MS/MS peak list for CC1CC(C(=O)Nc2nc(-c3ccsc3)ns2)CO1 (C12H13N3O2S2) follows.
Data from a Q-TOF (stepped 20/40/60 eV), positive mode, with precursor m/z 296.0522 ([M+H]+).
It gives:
75.0017:6 83.0497:6[C5H7O+] 108.9986:7 110.0063:14 113.0601:3[C6H9O2+] 114.9674:2 141.9783:49 184.0000:100[C6H6N3S2+] 196.0002:6[C7H6N3S2+] 209.9794:5[C7H4N3OS2+] 296.0528:75[C12H14N3O2S2+]
CCS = 166.3
